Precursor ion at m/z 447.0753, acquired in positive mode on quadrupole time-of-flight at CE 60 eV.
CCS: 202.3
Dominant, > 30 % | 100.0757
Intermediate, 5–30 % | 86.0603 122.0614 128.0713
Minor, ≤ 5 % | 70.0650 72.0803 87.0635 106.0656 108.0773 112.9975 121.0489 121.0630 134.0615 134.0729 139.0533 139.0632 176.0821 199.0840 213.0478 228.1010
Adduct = [M+Na]+
Neutral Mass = 424.0860
Precursor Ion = C19H21ClN2NaO5S+
Fragments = 128.0713 C6H10NO2+; 122.0614 C7H8NO+; 100.0757 C5H10NO+; 86.0603 C4H8NO+
Diagnostic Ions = 100.0757 = methylene-morpholinium
Formula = C19H21ClN2O5S
Rdbe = 10
Groups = amide, aniline nitrogen, sulfonamide, benzene ring, morpholine, aryl chloride
Name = 4-chloro-N-methyl-N-{4-[2-(morpholin-4-yl)-2-oxoethoxy]phenyl}benzene-1-sulfonamide
Smiles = c1cc(S(=O)(=O)N(C)c2ccc(OCC(=O)N3CCOCC3)cc2)ccc1Cl
